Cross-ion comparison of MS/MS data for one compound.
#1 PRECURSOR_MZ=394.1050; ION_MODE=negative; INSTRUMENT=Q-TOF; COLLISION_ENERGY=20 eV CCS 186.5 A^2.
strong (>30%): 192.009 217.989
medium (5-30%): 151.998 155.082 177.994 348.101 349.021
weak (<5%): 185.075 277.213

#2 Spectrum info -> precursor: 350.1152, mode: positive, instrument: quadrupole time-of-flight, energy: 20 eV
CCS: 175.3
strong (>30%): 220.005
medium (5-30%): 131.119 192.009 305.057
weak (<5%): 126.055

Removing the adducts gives 349.1068 from 394.1050 as [M+HCOO]-, 349.1079 from 350.1152 as [M+H]+.
FORMULA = C14H18F3N3O2S
FRAGMENTS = from the [M+H]+ precursor, 305.057 C12H12F3N2O2S+, 220.005 C8H5F3NOS+, 192.009 C7H5F3NS+, 131.119 C6H15N2O+
SMILES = CCNC(=O)CN(CC)C(=O)CSc1ccc(C(F)(F)F)cn1
